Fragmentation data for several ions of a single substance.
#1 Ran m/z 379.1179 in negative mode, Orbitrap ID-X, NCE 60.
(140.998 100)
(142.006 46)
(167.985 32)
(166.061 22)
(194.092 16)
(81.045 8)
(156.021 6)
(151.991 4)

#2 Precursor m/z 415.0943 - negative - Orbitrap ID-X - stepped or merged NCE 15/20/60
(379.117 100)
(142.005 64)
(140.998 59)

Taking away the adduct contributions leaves 380.1252 from 379.1179 as [M-H]-; 380.1249 from 415.0943 as [M+Cl]-.
formula	C17H21ClN4O4
fragments	from the [M+Cl]- precursor, 379.117 C17H20ClN4O4-
smiles	COc1ccc(Cl)cc1NC(=O)CN1CCC2(CC1)NC(=O)N(C)C2=O
